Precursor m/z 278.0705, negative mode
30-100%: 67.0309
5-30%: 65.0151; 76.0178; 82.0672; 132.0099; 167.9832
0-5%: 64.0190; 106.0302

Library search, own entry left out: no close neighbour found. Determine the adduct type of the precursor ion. [M-H]-. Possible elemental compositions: C5H16Cl2FN7O (+0.1 ppm), C13H14ClN3O2 (+1.2 ppm), C9H15FN3O4P (-2.3 ppm), C11H13N5O2S (-4.4 ppm), C14H17NOS2 (+9.4 ppm); 32 CHNOPSFCl formulas within 10 ppm. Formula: C13H14ClN3O2. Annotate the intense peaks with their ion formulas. 132.0099 C7H2NO2-; 82.0672 C5H8N-; 76.0178 C5H2N-; 67.0309 C3H3N2-; 65.0151 C3HN2-. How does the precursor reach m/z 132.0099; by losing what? C6H11ClN2. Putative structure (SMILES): CC(C)n1nccc1C(=O)Nc1ccc(O)c(Cl)c1. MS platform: Bruker timsTOF Pro 2. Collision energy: 60 eV. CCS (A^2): 165.4.
